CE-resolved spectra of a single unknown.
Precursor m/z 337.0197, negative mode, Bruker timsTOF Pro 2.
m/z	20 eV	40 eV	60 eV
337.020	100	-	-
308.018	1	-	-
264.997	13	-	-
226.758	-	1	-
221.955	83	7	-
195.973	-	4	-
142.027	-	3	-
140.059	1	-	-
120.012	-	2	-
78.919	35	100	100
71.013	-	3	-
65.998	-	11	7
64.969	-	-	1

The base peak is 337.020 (C14H14BrN2O3-) when the collision energy is low and 78.919 (Br-) when it is high.
Adduct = [M-H]-
Fragments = 264.997 C11H10BrN2O-; 221.955 C9H5BrNO-; 78.919 Br-; 65.998 C3NO-
Formula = C14H15BrN2O3
Smiles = CN(CCC(=O)O)Cc1ncc(-c2ccccc2Br)o1
